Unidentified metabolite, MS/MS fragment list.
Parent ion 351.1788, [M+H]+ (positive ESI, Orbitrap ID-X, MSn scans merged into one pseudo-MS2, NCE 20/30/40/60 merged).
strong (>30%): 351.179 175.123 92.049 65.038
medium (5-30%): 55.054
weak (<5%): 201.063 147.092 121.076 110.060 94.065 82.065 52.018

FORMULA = C18H21F3N4
SMILES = FC(F)(F)c1cccnc1N(C)C1CCCN(Cc2ccncc2)C1
